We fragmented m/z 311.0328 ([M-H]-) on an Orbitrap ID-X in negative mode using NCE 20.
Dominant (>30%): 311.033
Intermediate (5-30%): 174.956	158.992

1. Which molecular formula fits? C13H13FN2O2S2
2. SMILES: S(=O)(=O)(Nc1nc2c(s1)CCCC2)c1ccc(F)cc1
